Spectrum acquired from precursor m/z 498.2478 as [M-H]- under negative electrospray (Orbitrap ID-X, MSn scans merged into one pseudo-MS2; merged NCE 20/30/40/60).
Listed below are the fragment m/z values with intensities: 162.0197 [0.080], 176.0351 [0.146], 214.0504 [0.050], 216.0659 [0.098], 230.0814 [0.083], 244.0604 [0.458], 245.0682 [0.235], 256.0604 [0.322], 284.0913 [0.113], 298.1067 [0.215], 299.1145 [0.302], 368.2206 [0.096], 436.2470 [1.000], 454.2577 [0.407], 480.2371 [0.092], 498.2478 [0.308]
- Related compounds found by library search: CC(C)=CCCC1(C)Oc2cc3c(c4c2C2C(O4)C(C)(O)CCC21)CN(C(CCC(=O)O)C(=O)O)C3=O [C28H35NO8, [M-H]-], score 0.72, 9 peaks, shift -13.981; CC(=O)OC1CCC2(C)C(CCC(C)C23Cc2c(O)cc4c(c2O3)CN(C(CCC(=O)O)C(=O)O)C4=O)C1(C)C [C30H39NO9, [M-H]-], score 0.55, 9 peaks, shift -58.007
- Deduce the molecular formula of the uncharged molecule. C28H37NO7
- Identify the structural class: Organic acids and derivatives > Carboxylic acids and derivatives > Amino acids, peptides, and analogues
- Which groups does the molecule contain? carboxylic acid, lactam, phenol, benzene ring, prenyl
- Best-matching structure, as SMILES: Oc1c(CC=C(C)CCC=C(C)CCC=C(C)C)c(O)cc2c1CN(C(CCC(=O)O)C(=O)O)C2=O
